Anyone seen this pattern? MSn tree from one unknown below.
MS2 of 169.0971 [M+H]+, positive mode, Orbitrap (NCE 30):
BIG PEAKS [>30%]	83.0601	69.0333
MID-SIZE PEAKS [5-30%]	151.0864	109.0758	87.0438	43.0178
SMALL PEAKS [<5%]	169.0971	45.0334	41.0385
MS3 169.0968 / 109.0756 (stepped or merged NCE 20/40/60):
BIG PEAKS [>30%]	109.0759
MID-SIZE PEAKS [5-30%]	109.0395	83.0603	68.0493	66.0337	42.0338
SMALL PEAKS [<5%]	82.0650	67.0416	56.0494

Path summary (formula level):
C8H13N2O2+, minus C2H4O2 gives C6H9N2+
What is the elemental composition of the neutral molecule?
C8H12N2O2
Candidate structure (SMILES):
Cc1ccn(C(C)CC(=O)O)n1
